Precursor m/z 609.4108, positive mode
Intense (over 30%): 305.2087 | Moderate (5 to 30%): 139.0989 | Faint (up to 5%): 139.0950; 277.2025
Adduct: [2M+H]+
Formula: C15H24N6O
Precursor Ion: C30H49N12O2+
Rdbe: 7
Smiles: CCn1nncc1CNCC1CCCOC1c1cnn(C)c1
Name: [(1-ethyl-1H-1,2,3-triazol-5-yl)methyl]({[(2R,3S)-2-(1-methyl-1H-pyrazol-4-yl)oxan-3-yl]methyl})amine
Instrument: Bruker timsTOF Pro 2
Collision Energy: 20 eV
Ccs: 268.6
